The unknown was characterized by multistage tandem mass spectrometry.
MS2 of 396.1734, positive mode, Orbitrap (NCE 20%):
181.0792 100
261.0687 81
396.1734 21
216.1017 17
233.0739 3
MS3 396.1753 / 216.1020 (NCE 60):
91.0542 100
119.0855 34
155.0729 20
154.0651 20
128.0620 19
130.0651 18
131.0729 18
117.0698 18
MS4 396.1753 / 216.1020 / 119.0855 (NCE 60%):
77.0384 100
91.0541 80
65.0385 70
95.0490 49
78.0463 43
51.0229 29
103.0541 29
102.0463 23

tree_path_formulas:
C22H26N3O2S+, minus C9H12N2S gives C13H14NO2+, minus C4H3NO2 gives C9H11+
Q: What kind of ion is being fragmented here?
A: [M+H]+
Q: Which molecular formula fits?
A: C22H25N3O2S
Q: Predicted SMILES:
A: Cc1cc(C)c(NC(=O)CC2SC(Nc3ccc(C)c(C)c3)=NC2=O)c(C)c1
